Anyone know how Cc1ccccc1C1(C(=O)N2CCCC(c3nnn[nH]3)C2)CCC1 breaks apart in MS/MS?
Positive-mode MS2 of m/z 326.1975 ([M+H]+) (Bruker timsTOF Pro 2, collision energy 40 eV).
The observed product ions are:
m/z | abundance
117.0709 | 100
145.1023 | 69
115.0551 | 13
105.0706 | 10
91.0552 | 7
130.0780 | 7
154.1094 | 3
143.0864 | 3
129.0704 | 2
